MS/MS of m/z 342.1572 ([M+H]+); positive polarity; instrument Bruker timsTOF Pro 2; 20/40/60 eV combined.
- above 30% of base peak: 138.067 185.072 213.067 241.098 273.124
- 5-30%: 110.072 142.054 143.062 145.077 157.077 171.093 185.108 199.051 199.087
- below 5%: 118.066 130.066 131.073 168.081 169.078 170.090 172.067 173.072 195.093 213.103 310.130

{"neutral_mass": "341.1488", "fragments": "273.124 C15H17N2O3+; 241.098 C14H13N2O2+; 213.067 C12H9N2O2+; 199.051 C11H7N2O2+; 185.072 C11H9N2O+; 157.077 C10H9N2+; 143.062 C9H7N2+; 138.067 C6H8N3O+", "formula": "C17H19N5O3", "rdbe": "11", "groups": "ester, amide, methoxy, benzene ring, indole", "smiles": "COC(=O)c1c(NC(=O)CCCn2cncn2)c2ccccc2n1C", "name": "methyl 1-methyl-3-[4-(1H-1,2,4-triazol-1-yl)butanamido]-1H-indole-2-carboxylate"}
